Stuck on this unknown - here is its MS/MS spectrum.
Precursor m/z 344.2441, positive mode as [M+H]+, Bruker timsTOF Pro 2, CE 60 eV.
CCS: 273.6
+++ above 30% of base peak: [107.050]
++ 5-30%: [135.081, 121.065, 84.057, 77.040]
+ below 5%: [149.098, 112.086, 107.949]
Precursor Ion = C19H30N5O+
Diagnostic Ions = 107.050 = hydroxybenzyl, 77.040 = phenyl
Formula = C19H29N5O
Groups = tertiary amine, benzene ring, piperazine
Smiles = CCOc1ccc(CN2CCN(Cc3nnc(C)n3CC)CC2)cc1
Name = 1-[(4-ethoxyphenyl)methyl]-4-[(4-ethyl-5-methyl-4H-1,2,4-triazol-3-yl)methyl]piperazine
